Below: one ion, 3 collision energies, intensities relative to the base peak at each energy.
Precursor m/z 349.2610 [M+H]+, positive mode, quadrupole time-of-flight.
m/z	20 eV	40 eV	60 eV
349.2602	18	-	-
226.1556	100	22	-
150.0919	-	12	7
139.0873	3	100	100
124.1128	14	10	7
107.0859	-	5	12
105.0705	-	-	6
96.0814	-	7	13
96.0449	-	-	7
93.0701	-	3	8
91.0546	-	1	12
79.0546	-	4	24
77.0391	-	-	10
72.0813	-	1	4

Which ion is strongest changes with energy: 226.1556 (C11H20N3O2+) at the low end, 139.0873 (C7H11N2O+) at the high end.
1. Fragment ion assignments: 226.1556 C11H20N3O2+; 150.0919 C9H12NO+; 139.0873 C7H11N2O+; 124.1128 C8H14N+; 107.0859 C8H11+; 96.0814 C6H10N+; 91.0546 C7H7+; 79.0546 C6H7+
2. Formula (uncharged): C19H32N4O2
3. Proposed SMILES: CCCNC(=O)CN1CCC(NC(=O)N2CC3CC=CCC3C2)CC1
4. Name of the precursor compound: N-{1-[(propylcarbamoyl)methyl]piperidin-4-yl}-2,3,3a,4,7,7a-hexahydro-1H-isoindole-2-carboxamide
